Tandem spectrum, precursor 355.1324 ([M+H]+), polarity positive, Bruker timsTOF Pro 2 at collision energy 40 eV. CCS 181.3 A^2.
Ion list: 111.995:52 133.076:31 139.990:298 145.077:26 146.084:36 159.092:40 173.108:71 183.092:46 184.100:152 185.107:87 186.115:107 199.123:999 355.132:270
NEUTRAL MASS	354.1247
PRECURSOR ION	C19H20ClN4O+
FORMULA	C19H19ClN4O
GROUPS	amide; benzene ring; pyridine; piperidine; imidazole; aryl chloride
SMILES	Cc1ccc2[nH]c(C3CCCN(C(=O)c4ccncc4Cl)C3)nc2c1
